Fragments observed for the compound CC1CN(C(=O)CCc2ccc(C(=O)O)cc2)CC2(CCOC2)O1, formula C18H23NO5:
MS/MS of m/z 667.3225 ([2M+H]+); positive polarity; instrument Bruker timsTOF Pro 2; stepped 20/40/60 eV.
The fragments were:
strong (>30%): 83.0492 [C5H7O+] 334.1639 [C18H24NO5+]
medium (5-30%): 158.1170 [C8H16NO2+] 316.1497
weak (<5%): 88.0754 [C4H10NO+] 95.0872 [C7H11+] 140.1054 [C8H14NO+]
CCS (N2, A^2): 253.1
